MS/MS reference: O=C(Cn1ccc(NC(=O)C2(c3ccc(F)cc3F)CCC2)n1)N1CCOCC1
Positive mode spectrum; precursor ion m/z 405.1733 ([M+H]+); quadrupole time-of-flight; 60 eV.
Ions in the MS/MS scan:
96.056 (143)
100.076 (200) C5H10NO+
119.030 (116) C8H4F+
127.036 (889) C7H5F2+
133.046 (60)
139.036 (999) C8H5F2+
147.061 (69)
151.036 (38) C9H5F2+
152.043 (55) C6H6N3O2+
153.052 (160) C9H7F2+
165.052 (40) C10H7F2+
167.068 (528) C10H9F2+
192.063 (38) C11H8F2N+
214.079 (41)
234.085 (159) C12H10F2N3+
262.079 (95) C13H10F2N3O+
CCS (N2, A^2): 201.4
